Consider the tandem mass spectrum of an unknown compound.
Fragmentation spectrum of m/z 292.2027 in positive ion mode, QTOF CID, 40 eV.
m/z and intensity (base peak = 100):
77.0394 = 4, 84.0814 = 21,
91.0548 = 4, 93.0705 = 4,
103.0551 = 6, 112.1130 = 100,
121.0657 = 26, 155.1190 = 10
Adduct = [M+H]+
Formula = C16H25N3O2
Smiles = CCN1CCCC(NC(=O)NC(C)c2cccc(O)c2)C1
Name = 3-(1-ethylpiperidin-3-yl)-1-[(1S)-1-(3-hydroxyphenyl)ethyl]urea
